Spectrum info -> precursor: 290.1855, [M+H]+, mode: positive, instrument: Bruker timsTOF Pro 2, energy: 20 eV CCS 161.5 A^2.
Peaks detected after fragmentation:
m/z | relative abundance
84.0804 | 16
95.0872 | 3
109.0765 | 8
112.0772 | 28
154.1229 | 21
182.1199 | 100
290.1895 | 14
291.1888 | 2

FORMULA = C16H23N3O2
SMILES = CC(C)C(=O)N1CCCC(C(=O)N(C)c2ccccn2)C1
